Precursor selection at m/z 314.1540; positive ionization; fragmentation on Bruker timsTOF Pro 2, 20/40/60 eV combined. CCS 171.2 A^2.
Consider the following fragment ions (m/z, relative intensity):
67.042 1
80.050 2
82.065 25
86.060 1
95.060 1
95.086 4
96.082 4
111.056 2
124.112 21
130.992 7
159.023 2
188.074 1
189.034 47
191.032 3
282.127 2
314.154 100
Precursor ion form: [M+H]+. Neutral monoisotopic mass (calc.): 313.1460. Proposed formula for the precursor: C14H24N3O3S+. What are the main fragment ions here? 130.992 C3H3N2O2S+, 124.112 C8H14N+, 96.082 C6H10N+, 95.086 C7H11+, 82.065 C5H8N+. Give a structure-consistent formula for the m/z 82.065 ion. C5H8N+. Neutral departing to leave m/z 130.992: C11H21NO. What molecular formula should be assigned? C14H23N3O3S. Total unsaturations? 5. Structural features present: methoxy, sulfonamide, piperidine, pyrazole. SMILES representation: COCCn1cc(S(=O)(=O)N2CCC3(CCC3)CC2)cn1.
